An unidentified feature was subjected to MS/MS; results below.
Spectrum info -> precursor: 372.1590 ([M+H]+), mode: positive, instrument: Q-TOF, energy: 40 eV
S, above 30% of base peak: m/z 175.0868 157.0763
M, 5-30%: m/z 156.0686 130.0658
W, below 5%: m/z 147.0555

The [M+H]+ assignment implies a neutral mass of 372.1590 - 1.0073 = 371.1517 Da.
Mass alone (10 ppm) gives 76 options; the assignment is C19H22ClN5O, error +1.2 ppm, RDBE 11.
The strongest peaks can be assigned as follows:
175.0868 C10H11N2O+, loss of C9H12ClN3
157.0763 C10H9N2+, loss of C9H14ClN3O
156.0686 C10H8N2+, loss of C9H15ClN3O
130.0658 C9H8N+, loss of C10H15ClN4O
Record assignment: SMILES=O=C(c1cccnc1N1CCCC1)N1CCN(c2ccncc2Cl)CC1; formula=C19H22ClN5O
